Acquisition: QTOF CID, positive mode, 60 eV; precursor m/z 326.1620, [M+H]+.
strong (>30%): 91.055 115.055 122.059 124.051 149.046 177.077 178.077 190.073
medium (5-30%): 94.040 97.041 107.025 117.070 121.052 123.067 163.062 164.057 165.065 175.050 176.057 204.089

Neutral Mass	325.1539
Precursor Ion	C17H20N5O2+
Fragments	190.073 C8H8N5O+; 177.077 C8H9N4O+; 149.046 C6H5N4O+
Diagnostic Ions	91.055 = benzyl/tropylium
Formula	C17H19N5O2
Rdbe	11
Groups	aniline nitrogen, benzene ring, morpholine, pyrazole, pyrimidine
Smiles	Cn1ncc2c(=O)[nH]c(N3CCOCC3Cc3ccccc3)nc21
